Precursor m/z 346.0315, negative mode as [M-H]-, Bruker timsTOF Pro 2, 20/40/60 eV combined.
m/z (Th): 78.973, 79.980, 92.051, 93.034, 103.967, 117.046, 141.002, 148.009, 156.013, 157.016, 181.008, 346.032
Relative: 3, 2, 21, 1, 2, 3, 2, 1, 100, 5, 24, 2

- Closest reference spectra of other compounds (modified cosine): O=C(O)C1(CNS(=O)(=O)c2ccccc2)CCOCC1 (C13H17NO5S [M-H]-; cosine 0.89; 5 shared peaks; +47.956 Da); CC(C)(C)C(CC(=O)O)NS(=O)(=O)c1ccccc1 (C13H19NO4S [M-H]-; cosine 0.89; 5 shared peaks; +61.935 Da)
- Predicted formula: C15H13N3O3S2
- What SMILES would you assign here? NC(=O)CN(c1nc2ccccc2s1)S(=O)(=O)c1ccccc1
